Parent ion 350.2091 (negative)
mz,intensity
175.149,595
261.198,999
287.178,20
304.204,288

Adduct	[M+HCOO]-
Candidate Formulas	C17H27N3O2 (+1.9 ppm), C12H28ClN7 (+4.7 ppm), C15H26F3N3 (+9.9 ppm); 9 CHNOPSFCl formulas within 10 ppm
Formula	C17H27N3O2
Fragments	304.204 C17H26N3O2-, 261.198 C16H25N2O-, 175.149 C13H19-
Smiles	Cc1cc(C(C)(C)C)cc(C)c1CCNC(=O)CNC(N)=O
Instrument	Bruker timsTOF Pro 2
Collision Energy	stepped 20/40/60 eV
Ccs	195.1
